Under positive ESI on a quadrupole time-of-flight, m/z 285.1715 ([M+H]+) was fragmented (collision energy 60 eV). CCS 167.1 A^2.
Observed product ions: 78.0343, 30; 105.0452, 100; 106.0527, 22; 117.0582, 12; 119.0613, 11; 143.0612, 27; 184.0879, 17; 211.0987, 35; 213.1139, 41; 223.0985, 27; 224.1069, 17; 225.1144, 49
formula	C16H20N4O
groups	methoxy, aniline nitrogen, pyridine, pyrrolidine, pyrimidine
smiles	COC1CCN(c2nc(-c3ccccn3)nc(C)c2C)C1
